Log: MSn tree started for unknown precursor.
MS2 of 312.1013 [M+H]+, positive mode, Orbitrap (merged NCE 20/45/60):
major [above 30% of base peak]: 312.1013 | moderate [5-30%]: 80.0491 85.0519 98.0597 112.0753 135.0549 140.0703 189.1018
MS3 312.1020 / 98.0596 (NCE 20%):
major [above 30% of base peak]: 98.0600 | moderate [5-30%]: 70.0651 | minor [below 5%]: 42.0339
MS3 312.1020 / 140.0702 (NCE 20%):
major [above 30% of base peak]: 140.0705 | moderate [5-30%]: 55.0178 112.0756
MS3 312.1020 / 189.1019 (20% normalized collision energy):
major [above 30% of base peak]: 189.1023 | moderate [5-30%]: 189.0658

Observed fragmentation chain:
C13H18N3O4S+, minus C8H10N2O3S gives C5H8NO+
C13H18N3O4S+, minus C6H8N2O2S gives C7H10NO2+
C13H18N3O4S+, minus C2H5NO3S gives C11H13N2O+
Q: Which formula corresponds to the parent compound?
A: C13H17N3O4S
Q: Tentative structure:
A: CNS(=O)(=O)c1ccc(C(=O)N2CCOCC23CC3)cn1
